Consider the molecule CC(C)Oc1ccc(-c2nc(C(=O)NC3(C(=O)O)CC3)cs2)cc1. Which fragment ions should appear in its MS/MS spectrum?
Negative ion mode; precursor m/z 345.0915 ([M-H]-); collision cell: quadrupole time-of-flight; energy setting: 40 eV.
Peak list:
# Abundant
175.0095 [C9H5NOS-]; 218.0645 [C12H12NOS-]; 118.0291; 142.0292; 131.0373
# Less abundant
135.9986
# Low abundance
140.0179; 174.0012 [C9H4NOS-]; 215.0407; 257.0378 [C13H9N2O2S-]; 218.0260
